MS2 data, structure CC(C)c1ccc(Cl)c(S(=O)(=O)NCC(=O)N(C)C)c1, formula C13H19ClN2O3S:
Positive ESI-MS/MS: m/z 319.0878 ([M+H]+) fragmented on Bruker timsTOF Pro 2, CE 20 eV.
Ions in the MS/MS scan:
strong (>30%): 319.0882 [C13H20ClN2O3S+] 246.0350 [C10H13ClNO2S+] 217.0086 [C9H10ClO2S+] 165.0332
medium (5-30%): 201.0138 [C9H10ClOS+] 301.0775 [C13H18ClN2O2S+] 181.0530 72.0450 [C3H6NO+] 273.0822 [C12H18ClN2OS+] 153.0470 [C9H10Cl+]
weak (<5%): 101.0713 [C4H9N2O+] 137.0380 [C3H9N2O2S+]
